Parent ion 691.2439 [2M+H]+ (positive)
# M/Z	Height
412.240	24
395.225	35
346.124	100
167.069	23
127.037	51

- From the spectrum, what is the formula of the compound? C19H17F2NO3
- Groups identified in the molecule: carboxylic acid; amide; benzene ring; aryl fluoride
- Write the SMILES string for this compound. O=C(O)Cc1cccc(C(=O)NC2(c3c(F)cccc3F)CCC2)c1
- MS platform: Bruker timsTOF Pro 2
- Energy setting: 40 eV
- CCS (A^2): 255.7
